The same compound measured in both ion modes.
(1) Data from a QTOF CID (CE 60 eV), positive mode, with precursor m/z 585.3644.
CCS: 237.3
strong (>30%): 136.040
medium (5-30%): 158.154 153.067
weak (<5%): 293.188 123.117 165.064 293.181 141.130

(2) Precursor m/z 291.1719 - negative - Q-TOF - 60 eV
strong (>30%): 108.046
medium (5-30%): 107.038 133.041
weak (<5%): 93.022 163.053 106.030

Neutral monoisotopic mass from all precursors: 292.1786 from 585.3644 as [2M+H]+; 292.1792 from 291.1719 as [M-H]-.
Give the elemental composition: C16H24N2O3
Determine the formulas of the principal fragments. from the [2M+H]+ precursor, 158.154 C9H20NO+; 153.067 C7H9N2O2+; 136.040 C7H6NO2+
Any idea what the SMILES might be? Cc1cc(=O)[nH]cc1C(=O)NCC1CCOC1C(C)(C)C
